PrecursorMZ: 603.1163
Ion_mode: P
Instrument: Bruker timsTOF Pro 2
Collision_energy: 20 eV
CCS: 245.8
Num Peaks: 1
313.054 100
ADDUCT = [2M+Na]+
FORMULA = C13H11FN4OS
